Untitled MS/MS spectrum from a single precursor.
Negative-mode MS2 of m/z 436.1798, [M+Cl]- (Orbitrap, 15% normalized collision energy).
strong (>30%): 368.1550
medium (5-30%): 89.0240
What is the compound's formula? C25H27N3O2
Detected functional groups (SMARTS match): amide; tertiary amine; benzene ring; pyridine; piperidine
Structural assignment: Cc1nc2ccccc2cc1C(=O)NC1CC2(CCN(C)CC2)Oc2ccccc21
